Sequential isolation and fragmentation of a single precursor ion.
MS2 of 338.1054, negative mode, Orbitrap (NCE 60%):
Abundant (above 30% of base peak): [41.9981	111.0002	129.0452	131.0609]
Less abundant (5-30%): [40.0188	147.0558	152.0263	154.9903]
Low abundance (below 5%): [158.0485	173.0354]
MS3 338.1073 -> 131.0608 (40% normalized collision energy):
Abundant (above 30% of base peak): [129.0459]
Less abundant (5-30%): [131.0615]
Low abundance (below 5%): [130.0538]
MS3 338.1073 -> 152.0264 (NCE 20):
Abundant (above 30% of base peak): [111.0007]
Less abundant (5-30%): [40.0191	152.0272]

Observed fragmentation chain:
C19H17ClN3O- -(C11H10ClNO)-> C8H7N2-
C19H17ClN3O- -(C11H10N2O)-> C8H7ClN-
What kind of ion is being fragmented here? [M-H]-. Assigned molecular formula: C19H18ClN3O. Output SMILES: O=C(Cc1c[nH]c2ncccc12)NC1(c2ccc(Cl)cc2)CCC1.
